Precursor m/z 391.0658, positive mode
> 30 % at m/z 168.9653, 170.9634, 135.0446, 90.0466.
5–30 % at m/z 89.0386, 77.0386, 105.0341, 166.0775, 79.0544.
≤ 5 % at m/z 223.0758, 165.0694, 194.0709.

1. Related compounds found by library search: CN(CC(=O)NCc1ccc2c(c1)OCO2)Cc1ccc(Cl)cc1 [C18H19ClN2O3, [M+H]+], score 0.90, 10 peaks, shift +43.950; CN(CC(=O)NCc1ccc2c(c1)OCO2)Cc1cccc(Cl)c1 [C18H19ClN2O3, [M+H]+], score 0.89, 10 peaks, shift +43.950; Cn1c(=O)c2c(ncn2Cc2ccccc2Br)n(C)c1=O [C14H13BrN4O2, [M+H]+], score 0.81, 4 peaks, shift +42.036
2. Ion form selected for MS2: [M+H]+
3. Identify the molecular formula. C18H19BrN2O3
4. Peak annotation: 168.9653 C7H6Br+, 135.0446 C8H7O2+, 105.0341 C7H5O+, 90.0466 C7H6+, 89.0386 C7H5+, 79.0544 C6H7+, 77.0386 C6H5+
5. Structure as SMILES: CN(CC(=O)NCc1ccc2c(c1)OCO2)Cc1ccc(Br)cc1
6. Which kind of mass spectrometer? Bruker timsTOF Pro 2
7. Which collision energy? 60 eV
8. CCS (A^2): 187.3
